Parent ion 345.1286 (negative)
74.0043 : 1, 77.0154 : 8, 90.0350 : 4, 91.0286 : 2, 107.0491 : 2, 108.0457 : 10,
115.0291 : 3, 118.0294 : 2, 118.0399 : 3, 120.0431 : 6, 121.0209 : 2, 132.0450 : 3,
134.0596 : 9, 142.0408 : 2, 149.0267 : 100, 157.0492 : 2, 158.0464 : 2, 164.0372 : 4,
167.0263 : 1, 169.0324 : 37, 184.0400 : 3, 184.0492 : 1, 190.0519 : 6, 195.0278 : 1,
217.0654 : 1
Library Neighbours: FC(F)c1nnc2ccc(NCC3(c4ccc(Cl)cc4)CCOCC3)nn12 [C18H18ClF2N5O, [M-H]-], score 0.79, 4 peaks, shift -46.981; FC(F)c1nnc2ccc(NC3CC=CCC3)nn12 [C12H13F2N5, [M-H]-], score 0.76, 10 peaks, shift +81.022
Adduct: [M-H]-
Neutral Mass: 346.1354
Candidate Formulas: C18H19F5O (+0.8 ppm), C10H24ClFN6O2S (+1.4 ppm), C16H16F2N6O (+1.5 ppm), C13H17F3N6O2 (-1.8 ppm), C18H22F4S (-5.7 ppm); 79 CHNOPSFCl formulas within 10 ppm
Formula: C16H16F2N6O
Fragments: 190.0519 C8H5FN5-; 169.0324 C6H3F2N4-; 164.0372 C6H3FN5-; 149.0267 C6H2FN4-; 134.0596 C8H8NO-; 132.0450 C8H6NO-; 108.0457 C6H6NO-; 90.0350 C6H4N-
Smiles: Oc1cccc(N2CCN(c3ccc4nnc(C(F)F)n4n3)CC2)c1
Instrument: Bruker timsTOF Pro 2
Collision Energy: 60 eV
Ccs: 189.3
